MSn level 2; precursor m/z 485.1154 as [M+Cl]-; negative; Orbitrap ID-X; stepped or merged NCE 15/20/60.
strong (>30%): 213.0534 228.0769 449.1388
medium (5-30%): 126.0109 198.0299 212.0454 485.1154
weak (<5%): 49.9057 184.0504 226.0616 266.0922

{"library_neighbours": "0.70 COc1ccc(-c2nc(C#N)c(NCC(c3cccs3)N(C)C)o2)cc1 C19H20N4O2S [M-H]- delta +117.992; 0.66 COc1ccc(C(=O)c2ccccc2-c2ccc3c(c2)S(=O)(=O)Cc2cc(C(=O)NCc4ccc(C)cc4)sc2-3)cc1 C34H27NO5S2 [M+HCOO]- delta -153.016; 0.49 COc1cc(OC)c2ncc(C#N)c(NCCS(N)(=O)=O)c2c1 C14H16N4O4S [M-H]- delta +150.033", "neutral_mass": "450.1459", "formula": "C24H23ClN4O3", "neutral_losses": "ClH (hydrogen chloride) to 449.1388", "name": "N-(3-CHLOROPHENYL)-1-(3-CYANO-6,7-DIMETHOXYQUINOLIN-4-YL)PIPERIDINE-4-CARBOXAMIDE", "smiles": "COc1cc2ncc(C#N)c(N3CCC(C(=O)Nc4cccc(Cl)c4)CC3)c2cc1OC"}
